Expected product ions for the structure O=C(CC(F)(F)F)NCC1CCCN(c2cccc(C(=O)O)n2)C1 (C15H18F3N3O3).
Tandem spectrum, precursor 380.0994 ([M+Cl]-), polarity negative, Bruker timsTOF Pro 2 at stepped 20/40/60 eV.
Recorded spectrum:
# Large [30-100%]
324.116 344.120
# Medium [5-30%]
240.106 240.115 260.111 284.104
# Small [0-5%]
260.101 326.052
Collision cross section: 268.6
